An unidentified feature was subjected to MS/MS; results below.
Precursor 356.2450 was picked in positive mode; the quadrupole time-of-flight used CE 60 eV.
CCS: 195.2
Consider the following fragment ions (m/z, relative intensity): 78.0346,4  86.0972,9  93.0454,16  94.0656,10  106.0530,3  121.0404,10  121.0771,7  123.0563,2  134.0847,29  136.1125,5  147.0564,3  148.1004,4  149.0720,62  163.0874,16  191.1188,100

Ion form [M+H]+; neutral M computed as 356.2450 - 1.0073 = 355.2377.
19 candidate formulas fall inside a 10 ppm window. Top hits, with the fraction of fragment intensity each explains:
C20H29N5O +1.4 ppm, 100%
C17H30FN5O2 -1.8 ppm, 99%
C18H34N3O2P -3.2 ppm, 99%
C17H33N5OS -8.0 ppm, 99%
Candidate C20H29N5O preferred (+1.4 ppm, RDBE 9); candidates such as C17H30FN5O2 achieve the same coverage only with more heteroatom kinds.
Peak-by-peak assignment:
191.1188 C11H15N2O+, loss of C9H15N3
163.0874 C9H11N2O+, loss of C11H19N3
149.0720 C8H9N2O+, loss of C12H21N3
134.0847 C8H10N2+, loss of C12H20N3O
121.0771 C7H9N2+, loss of C13H21N3O
121.0404 C6H5N2O+, loss of C14H25N3
94.0656 C6H8N+, loss of C14H22N4O
93.0454 C5H5N2+, loss of C15H25N3O
86.0972 C5H12N+, loss of C15H18N4O
Taken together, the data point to CCCN(CC)c1ccc(C(=O)N2CCCC(c3nccn3C)C2)cn1 (C20H29N5O).
